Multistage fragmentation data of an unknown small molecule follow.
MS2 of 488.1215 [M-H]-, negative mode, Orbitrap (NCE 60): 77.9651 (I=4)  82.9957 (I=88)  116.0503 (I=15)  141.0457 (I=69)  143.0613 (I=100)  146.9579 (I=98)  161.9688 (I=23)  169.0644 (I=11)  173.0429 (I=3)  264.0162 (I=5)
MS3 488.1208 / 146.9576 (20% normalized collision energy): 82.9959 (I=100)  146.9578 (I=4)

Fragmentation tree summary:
C25H22N5O2S2-, minus C21H19N5 gives C4H3O2S2-
Question: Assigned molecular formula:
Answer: C25H23N5O2S2
Question: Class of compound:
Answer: Benzodiazepines / 1,4-benzodiazepines
Question: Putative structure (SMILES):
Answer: N#Cc1ccc2c(c1)CN(S(=O)(=O)c1cccs1)C(Cc1ccccc1)CN2Cc1cnc[nH]1
